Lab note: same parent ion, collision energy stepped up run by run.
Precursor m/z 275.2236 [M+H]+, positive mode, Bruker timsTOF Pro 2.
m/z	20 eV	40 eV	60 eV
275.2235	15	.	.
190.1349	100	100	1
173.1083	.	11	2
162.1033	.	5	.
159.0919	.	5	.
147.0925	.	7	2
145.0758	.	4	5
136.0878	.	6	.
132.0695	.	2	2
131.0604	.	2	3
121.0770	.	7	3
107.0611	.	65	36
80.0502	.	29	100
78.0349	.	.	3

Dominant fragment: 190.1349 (C11H16N3+) at low energy, 80.0502 (C5H6N+) at high energy.
1. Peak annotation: 190.1349 C11H16N3+; 173.1083 C11H13N2+; 107.0611 C6H7N2+; 80.0502 C5H6N+
2. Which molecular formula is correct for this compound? C16H26N4
3. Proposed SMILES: C(c1ccnc(N)c1)N1CCCC(N2CCCCC2)C1
